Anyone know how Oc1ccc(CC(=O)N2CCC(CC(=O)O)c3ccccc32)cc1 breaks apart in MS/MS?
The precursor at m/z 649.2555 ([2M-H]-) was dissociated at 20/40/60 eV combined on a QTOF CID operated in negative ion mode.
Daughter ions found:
above 30% of base peak: 190.088 324.125. below 5%: 133.029 146.098 280.135.
